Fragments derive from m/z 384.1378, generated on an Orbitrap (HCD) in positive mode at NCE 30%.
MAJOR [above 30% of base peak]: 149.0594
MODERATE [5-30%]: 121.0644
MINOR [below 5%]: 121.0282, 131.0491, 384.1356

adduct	[M+H]+
candidate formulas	C20H21N3O3S (+0.4 ppm), C20H18F5NO (-0.9 ppm), C9H21ClF3N7O4 (+2.5 ppm), C15H16F3N7O2 (-3.2 ppm), C15H21F4N3O2S (+3.8 ppm); 60 CHNOPSFCl formulas within 5 ppm
formula	C20H21N3O3S
rdbe	12
smiles	CCOc1ccccc1C(=O)N1CCC(c2nnc(-c3ccsc3)o2)CC1
